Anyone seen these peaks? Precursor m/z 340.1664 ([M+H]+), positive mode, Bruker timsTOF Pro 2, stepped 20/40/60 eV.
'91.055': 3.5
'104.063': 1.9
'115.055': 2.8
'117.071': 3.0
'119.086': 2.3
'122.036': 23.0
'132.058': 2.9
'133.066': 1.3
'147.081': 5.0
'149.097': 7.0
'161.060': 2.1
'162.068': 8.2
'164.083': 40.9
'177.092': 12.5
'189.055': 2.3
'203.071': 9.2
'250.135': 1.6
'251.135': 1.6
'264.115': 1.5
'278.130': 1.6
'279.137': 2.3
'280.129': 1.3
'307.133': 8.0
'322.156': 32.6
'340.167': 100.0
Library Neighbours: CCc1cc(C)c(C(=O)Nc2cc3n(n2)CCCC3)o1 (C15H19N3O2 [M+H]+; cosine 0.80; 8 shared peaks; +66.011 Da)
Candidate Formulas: C11H23ClFN7O2 (+1.6 ppm), C19H21N3O3 (+2.5 ppm), C14H21F4N3O2 (+6.3 ppm), C9H22ClF4N7 (+8.8 ppm); 44 CHNOPSFCl formulas within 10 ppm
Formula: C19H21N3O3
Fragments: 322.156 C19H20N3O2+; 307.133 C18H17N3O2+; 203.071 C12H11O3+; 177.092 C11H13O2+; 164.083 C8H10N3O+; 162.068 C8H8N3O+; 149.097 C10H13O+; 122.036 C5H4N3O+
Smiles: COc1cc(C)cc2c(C)c(C(=O)Nc3cc4n(n3)CCCC4)oc12
